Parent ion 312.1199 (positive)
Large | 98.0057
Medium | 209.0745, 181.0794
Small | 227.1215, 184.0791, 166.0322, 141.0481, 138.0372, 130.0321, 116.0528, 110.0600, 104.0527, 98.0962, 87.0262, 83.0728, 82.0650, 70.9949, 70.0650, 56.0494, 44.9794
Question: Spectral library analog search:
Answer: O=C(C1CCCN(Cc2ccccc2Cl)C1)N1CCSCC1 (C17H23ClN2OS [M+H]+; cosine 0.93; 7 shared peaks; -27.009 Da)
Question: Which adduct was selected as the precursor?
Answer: [M+H]+
Question: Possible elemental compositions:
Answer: C14H21N3OS2 (+0.1 ppm), C11H17ClF3N5 (+0.5 ppm), C11H22FN3O2S2 (-3.6 ppm); 18 CHNOPSFCl formulas within 5 ppm
Question: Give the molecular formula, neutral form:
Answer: C14H21N3OS2
Question: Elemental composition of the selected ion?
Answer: C14H22N3OS2+
Question: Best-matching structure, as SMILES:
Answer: O=C(C1CCCN(Cc2cncs2)C1)N1CCSCC1
Question: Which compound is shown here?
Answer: 4-{1-[(1,3-thiazol-5-yl)methyl]piperidine-3-carbonyl}thiomorpholine
Question: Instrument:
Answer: Orbitrap ID-X
Question: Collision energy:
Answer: 60% (normalized)
